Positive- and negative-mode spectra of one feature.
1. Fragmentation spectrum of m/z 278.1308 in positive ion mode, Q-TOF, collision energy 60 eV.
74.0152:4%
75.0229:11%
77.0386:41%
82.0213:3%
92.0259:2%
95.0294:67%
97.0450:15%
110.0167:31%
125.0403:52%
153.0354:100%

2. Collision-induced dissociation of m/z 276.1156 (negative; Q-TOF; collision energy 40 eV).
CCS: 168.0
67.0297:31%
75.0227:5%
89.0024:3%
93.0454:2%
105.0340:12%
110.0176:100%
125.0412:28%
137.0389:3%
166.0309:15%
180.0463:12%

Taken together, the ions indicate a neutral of 277.1235 from 278.1308 as [M+H]+, 277.1229 from 276.1156 as [M-H]-.
What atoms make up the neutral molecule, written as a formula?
C14H16FN3O2
Give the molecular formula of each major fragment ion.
from the [M+H]+ precursor, 153.0354 C8H6FO2+, 125.0403 C7H6FO+, 97.0450 C6H6F+, 95.0294 C6H4F+, 77.0386 C6H5+
Identify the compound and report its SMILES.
c1(F)cc(C(=O)NCCCn2ccnc2)ccc1OC
